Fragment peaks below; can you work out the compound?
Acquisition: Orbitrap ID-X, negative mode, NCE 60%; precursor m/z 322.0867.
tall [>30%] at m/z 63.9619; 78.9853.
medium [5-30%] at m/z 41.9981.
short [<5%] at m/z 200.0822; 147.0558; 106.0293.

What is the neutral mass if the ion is [M-H]-? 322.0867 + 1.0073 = 323.0940 Da.
Q: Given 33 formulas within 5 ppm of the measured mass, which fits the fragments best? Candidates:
C14H17N3O4S 0.0 ppm, 100%
C10H21F3NO3PS +2.4 ppm, 99%
C9H18ClN7O2S +2.6 ppm, 99%
C9H20F3N3O2S2 -2.9 ppm, 98%
C11H18FN3O5S -3.5 ppm, 99%
C14H17N3O4S was retained as the molecular formula: 0.0 ppm, RDBE 8, best fragment agreement.
Key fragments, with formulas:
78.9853 CH3O2S-, loss of C13H13N3O2
63.9619 O2S-, loss of C14H16N3O2
41.9981 CNO-, loss of C13H16N2O3S; cyanate
Substructure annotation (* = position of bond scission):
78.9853 *S(C)(=O)=O
Structure: N1(C(=O)c2cc(-c3ccc(C)o3)[nH]n2)CCC(S(C)(=O)=O)C1 (C14H17N3O4S).
Configuration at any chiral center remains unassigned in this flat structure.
